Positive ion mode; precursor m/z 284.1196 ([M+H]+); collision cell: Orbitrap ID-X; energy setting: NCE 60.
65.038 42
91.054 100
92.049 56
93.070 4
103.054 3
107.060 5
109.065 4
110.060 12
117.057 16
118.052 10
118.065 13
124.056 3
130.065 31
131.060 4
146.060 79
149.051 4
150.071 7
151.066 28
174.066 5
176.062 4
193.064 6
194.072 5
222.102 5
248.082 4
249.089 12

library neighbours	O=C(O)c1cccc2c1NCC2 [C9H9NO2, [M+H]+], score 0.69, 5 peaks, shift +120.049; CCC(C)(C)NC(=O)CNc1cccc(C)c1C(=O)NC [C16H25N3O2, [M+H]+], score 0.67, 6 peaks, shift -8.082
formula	C16H14FN3O
class	Organoheterocyclic compounds > Diazanaphthalenes > Benzodiazines
name	afloqualone
smiles	C(F)c1nc2ccc(N)cc2c(=O)n1-c1ccccc1C
